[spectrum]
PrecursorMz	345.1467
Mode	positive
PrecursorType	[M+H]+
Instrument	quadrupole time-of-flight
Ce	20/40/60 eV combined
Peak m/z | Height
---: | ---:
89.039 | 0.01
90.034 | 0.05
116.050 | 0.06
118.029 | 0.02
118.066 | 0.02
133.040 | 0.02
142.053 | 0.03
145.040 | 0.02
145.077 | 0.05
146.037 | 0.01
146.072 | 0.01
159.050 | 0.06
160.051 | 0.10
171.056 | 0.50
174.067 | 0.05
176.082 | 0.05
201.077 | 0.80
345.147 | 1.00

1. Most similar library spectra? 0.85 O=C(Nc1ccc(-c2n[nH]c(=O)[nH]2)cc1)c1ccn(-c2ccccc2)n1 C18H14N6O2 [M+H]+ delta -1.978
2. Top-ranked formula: C19H16N6O
3. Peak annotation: 201.077 C10H9N4O+; 171.056 C10H7N2O+; 145.077 C9H9N2+; 90.034 C6H4N+
4. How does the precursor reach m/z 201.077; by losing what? C9H8N2
5. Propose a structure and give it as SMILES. Cn1cnnc1-c1ccc(NC(=O)c2ccn(-c3ccccc3)n2)cc1
6. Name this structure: N-[4-(4-methyl-4H-1,2,4-triazol-3-yl)phenyl]-1-phenyl-1H-pyrazole-3-carboxamide
